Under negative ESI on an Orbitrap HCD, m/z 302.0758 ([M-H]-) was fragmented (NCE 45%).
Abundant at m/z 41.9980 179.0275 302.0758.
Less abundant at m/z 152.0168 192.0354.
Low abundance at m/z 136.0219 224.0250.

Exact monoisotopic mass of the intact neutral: 303.0842. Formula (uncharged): C15H14FN3OS. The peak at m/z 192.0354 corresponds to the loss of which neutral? C6H5FN. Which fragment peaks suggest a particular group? 41.9980 = cyanate. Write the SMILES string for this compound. Cc1sc2nc(CNc3ccc(F)cc3)[nH]c(=O)c2c1C.
